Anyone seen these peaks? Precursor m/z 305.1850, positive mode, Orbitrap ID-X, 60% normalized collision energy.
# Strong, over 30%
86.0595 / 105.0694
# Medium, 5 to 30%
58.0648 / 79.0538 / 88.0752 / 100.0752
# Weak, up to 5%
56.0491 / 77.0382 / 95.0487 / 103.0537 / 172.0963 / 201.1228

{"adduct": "[M+H]+", "formula": "C17H24N2O3", "name": "2-(morpholine-4-carbonyl)-4-(1-phenylethyl)morpholine", "smiles": "CC(c1ccccc1)N1CCOC(C(=O)N2CCOCC2)C1"}
